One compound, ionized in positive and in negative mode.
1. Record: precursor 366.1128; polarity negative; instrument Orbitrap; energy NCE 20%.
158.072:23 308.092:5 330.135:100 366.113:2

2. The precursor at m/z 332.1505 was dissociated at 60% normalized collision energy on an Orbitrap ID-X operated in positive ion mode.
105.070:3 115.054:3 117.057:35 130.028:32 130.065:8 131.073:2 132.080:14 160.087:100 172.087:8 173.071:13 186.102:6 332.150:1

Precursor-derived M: 331.1434 from 366.1128 as [M+Cl]-, 331.1432 from 332.1505 as [M+H]+.
FORMULA: C19H17N5O
FRAGMENTS: from the [M+Cl]- precursor, 330.135 C19H16N5O-, 158.072 C9H8N3-
SMILES: Cc1cc(-c2ccncc2)nn1CCNC(=O)c1cccc(C#N)c1
